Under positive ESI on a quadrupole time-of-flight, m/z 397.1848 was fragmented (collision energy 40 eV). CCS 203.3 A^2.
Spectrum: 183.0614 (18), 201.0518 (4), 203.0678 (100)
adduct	[M+H]+
candidate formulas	C19H23F3N4O2 (+0.5 ppm), C16H24F4N4O3 (-2.3 ppm), C22H22F2N4O (+3.4 ppm); 101 CHNOPSFCl formulas within 10 ppm
formula	C22H22F2N4O
precursor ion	C22H23F2N4O+
smiles	Fc1ccc(C(c2ccc(F)cc2)N2CCN(c3nnc(C4CC4)o3)CC2)cc1
